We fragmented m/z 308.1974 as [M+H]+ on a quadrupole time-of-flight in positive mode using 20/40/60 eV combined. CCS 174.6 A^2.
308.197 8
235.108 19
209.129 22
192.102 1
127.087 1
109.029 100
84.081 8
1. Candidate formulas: C16H25N3O3 (+1.7 ppm), C15H30ClNO3 (-4.2 ppm), C14H22FN7 (-6.3 ppm), C9H22FN9O2 (+6.8 ppm), C14H24F3N3O (+9.7 ppm); 14 CHNOPSFCl formulas within 10 ppm
2. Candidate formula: C16H25N3O3
3. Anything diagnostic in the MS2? 84.081 = tetrahydropyridinium (piperidine type)
4. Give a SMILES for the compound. Cc1occc1C(=O)NC1CCN(C(=O)NCC(C)C)CC1
